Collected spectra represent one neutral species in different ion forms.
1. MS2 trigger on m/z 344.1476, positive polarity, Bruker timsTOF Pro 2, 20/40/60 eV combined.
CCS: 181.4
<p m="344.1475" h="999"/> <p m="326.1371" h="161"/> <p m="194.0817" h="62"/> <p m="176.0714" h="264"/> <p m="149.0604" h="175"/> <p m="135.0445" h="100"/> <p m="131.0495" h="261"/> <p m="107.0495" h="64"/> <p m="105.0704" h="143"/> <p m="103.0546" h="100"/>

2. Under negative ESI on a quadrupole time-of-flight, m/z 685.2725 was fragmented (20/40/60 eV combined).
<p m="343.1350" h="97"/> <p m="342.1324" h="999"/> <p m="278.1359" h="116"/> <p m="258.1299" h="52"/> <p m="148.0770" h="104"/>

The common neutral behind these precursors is 343.1403 from 344.1476 as [M+H]+; 343.1399 from 685.2725 as [2M-H]-.
- Best-fit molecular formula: C17H20F3NO3
- What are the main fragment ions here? from the [M+H]+ precursor, 326.1371 C17H19F3NO2+; 135.0445 C8H7O2+; 131.0495 C9H7O+; 105.0704 C8H9+; 103.0546 C8H7+
- Propose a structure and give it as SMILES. O=C(CCc1ccc(C(=O)O)cc1)NC1CCCC(C(F)(F)F)C1
